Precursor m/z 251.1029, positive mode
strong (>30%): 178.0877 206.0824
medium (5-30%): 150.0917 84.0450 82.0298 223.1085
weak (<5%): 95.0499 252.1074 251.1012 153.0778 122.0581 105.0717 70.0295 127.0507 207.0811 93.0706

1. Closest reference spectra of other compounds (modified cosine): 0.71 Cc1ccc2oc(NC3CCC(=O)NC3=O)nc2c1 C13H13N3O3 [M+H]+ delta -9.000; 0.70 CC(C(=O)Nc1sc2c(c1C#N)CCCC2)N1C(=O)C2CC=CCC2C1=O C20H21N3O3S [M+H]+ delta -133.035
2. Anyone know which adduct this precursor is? [M+H]+
3. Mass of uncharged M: 250.0954
4. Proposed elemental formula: C12H14N2O4
5. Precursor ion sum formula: C12H15N2O4+
6. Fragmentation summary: 206.0824 C11H12NO3+; 178.0877 C10H12NO2+; 150.0917 C9H12NO+; 84.0450 C4H6NO+; 82.0298 C4H4NO+
7. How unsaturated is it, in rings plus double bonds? 7
8. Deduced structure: C1CC2C(=O)N(C3CCC(=O)NC3=O)C(=O)C2C1
9. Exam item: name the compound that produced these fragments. 3-{1,3-dioxo-octahydrocyclopenta[c]pyrrol-2-yl}piperidine-2,6-dione
10. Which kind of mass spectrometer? Bruker timsTOF Pro 2
11. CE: stepped 20/40/60 eV
12. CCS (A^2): 151.2
